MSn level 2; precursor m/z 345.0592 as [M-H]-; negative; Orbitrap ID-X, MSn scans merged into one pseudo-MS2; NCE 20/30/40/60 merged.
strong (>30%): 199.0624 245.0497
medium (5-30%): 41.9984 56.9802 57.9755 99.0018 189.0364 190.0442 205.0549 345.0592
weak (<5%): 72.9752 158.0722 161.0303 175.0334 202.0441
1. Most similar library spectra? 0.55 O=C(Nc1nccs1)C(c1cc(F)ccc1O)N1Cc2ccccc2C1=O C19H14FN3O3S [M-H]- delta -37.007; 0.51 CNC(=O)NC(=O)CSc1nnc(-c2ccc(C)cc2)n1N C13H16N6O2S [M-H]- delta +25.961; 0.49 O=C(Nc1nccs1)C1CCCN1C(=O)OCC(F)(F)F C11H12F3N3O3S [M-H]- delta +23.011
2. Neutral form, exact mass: 346.0671
3. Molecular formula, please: C14H14N6OS2
4. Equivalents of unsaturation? 11
5. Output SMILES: Cc1ccc(-c2nnc(SCC(=O)Nc3nccs3)n2N)cc1
